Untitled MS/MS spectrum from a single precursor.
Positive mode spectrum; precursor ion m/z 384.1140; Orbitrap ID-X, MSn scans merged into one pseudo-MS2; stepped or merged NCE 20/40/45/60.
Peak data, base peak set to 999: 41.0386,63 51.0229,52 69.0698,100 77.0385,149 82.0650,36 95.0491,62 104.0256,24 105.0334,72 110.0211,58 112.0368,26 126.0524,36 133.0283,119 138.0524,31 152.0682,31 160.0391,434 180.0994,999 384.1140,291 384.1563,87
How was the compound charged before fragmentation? [M+Na]+. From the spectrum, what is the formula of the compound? C18H20FN3O2S. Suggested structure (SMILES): O=C(CCc1csc(NC(=O)c2ccc(F)cc2)n1)NC1CCCC1.
